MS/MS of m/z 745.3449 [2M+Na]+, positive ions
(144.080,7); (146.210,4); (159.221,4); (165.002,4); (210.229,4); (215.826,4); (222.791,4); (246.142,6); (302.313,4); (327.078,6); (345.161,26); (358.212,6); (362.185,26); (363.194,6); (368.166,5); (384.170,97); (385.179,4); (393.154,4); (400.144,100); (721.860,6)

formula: C22H23N3O2
smiles: Cn1cc(CCC(=O)N2Cc3ccccc3CC2C(N)=O)c2ccccc21
instrument: Bruker timsTOF Pro 2
collision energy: stepped 20/40/60 eV
ccs: 256.9
